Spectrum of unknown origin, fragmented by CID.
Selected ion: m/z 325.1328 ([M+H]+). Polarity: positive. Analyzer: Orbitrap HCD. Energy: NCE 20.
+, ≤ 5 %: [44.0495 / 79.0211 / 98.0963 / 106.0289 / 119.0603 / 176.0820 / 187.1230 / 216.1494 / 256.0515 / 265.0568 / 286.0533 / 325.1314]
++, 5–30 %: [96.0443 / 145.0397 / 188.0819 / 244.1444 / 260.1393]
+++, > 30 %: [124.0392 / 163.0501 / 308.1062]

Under [M+H]+, neutral M equals 325.1328 - 1.0073 = 324.1255 Da.
5 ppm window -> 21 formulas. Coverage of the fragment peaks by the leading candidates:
C14H20N4O3S -0.3 ppm, 99%
C12H22FN2O5P +1.5 ppm, 65%
C16H21ClN2O3 +4.5 ppm, 63%
Assigning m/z 244.1444 as C14H18N3O+ works for C14H20N4O3S; the same peak has no subformula in C12H22FN2O5P.
Since C14H20N4O3S explains more fragment intensity than any rival, it was chosen (-0.3 ppm, RDBE 7).
Fragment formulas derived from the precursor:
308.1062 C14H18N3O3S+, loss of ammonia (H3N)
244.1444 C14H18N3O+, loss of H3NO2S
188.0819 C10H10N3O+, loss of C4H11NO2S
145.0397 C8H5N2O+, loss of C6H16N2O2S
119.0603 C7H7N2+, loss of C7H14N2O3S
Likely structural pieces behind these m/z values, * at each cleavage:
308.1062 *S(=O)(=O)c1nc(C(=O)N(C)CCC(C)C)n2ccccc12
244.1444 *c1nc(C(=O)N(C)CCC(C)C)n2ccccc12
188.0819 *CN(C)C(=O)c1nc(*)c2ccccn12
145.0397 *C(=O)c1nc(*)c2ccccn12
Confirmed: c1cccc2c(S(N)(=O)=O)nc(C(=O)N(C)CCC(C)C)n12 (C14H20N4O3S).
